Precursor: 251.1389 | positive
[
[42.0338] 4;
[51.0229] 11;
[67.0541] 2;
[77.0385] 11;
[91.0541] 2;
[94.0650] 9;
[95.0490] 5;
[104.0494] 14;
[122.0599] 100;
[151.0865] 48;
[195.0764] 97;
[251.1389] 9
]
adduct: [M+H]+
formula: C13H18N2O3
smiles: CC(C)(C)OC(=O)N1CCc2[nH]c(=O)ccc2C1
instrument: Orbitrap ID-X, MSn scans merged into one pseudo-MS2
collision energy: merged NCE 20/30/40/60
